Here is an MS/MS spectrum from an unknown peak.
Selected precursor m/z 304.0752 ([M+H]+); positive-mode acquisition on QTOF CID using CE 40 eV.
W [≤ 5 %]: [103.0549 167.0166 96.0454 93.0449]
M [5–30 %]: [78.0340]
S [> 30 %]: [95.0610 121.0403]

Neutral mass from [M+H]+: 304.0752 - 1.0073 = 303.0679 Da.
For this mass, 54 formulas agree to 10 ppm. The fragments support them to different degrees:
C12H7F2N7O -0.3 ppm, 100%
C14H13N3O3S +0.5 ppm, 100%
C9H8F3N7O2 -4.1 ppm, 100%
C10H13N3O8 -7.7 ppm, 100%
In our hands C14H13N3O3S and C10H13N3O8 covered the product ions equally; we went with C14H13N3O3S (+0.5 ppm, RDBE 10).
Sub-formulas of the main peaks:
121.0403 C6H5N2O+, loss of C8H9NO2S
95.0610 C5H7N2+, loss of C9H7NO3S
78.0340 C5H4N+, loss of C9H10N2O3S
Fragment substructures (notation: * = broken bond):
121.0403 *C(=O)Nc1ccncc1
95.0610 *Nc1ccncc1
78.0340 *c1ccncc1
Conclusion: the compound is O=C(Nc1ccncc1)NC1CS(=O)(=O)c2ccccc21, formula C14H13N3O3S.
